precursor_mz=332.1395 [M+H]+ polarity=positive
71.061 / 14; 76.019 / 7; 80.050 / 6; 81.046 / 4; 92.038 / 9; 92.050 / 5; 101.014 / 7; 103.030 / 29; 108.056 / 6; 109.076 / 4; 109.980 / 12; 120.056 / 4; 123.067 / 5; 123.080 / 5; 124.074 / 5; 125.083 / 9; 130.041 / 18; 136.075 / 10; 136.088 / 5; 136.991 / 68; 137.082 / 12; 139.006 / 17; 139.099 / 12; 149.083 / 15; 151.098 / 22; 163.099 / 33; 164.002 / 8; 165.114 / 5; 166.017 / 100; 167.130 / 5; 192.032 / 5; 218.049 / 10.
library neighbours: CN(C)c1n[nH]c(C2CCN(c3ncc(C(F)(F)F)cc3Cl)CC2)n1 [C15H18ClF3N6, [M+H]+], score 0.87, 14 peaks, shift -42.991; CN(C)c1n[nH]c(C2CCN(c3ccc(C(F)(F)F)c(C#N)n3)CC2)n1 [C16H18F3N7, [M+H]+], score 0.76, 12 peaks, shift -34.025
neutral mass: 331.1312
candidate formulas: C15H18ClN7 (+3.0 ppm), C10H23FN3O6P (+4.1 ppm), C11H20F3N3O5 (-9.9 ppm); 55 CHNOPSFCl formulas within 10 ppm
formula: C15H18ClN7
smiles: CN(C)c1n[nH]c(C2CCN(c3ncc(C#N)cc3Cl)CC2)n1
instrument: Bruker timsTOF Pro 2
collision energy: 60 eV
ccs: 178.1
